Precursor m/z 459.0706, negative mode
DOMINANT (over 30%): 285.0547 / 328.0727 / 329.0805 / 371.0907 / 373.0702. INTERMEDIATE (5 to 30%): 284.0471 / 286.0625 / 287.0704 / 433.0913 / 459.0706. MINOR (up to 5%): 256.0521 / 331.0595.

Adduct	[M-H]-
Candidate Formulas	C19H20ClF3N4S2 (+1.9 ppm), C17H11F3N10OS (-2.5 ppm), C25H16O9 (-3.4 ppm); 213 CHNOPSFCl formulas within 5 ppm
Formula	C25H16O9
Fragments	373.0702 C22H13O6-; 371.0907 C23H15O5-; 329.0805 C21H13O4-; 328.0727 C21H12O4-
Groups	carboxylic acid, ester, lactone, benzene ring
Smiles	CC(=O)Oc1ccc2c(c1)Oc1cc(OC(C)=O)ccc1C21OC(=O)c2cc(C(=O)O)ccc21
Name	5-Carboxyfluorescein diacetate
Instrument	Orbitrap ID-X, MSn scans merged into one pseudo-MS2
Collision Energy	NCE 20/30/40/60 merged
